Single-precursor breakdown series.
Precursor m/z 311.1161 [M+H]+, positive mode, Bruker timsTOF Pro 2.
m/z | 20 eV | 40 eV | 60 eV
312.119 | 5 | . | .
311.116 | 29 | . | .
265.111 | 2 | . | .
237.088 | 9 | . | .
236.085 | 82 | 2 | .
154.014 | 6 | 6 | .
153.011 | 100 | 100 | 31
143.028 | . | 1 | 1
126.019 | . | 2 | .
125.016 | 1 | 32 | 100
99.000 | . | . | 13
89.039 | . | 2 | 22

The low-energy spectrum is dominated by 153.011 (C8H6ClO+), the high-energy spectrum by 125.016 (C7H6Cl+).
1. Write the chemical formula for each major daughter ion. 236.085 C13H15ClNO+, 153.011 C8H6ClO+, 125.016 C7H6Cl+, 89.039 C7H5+
2. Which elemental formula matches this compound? C15H19ClN2O3
3. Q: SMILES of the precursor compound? Cc1cc(C(=O)N2CCC(C)(NCC(=O)O)C2)ccc1Cl
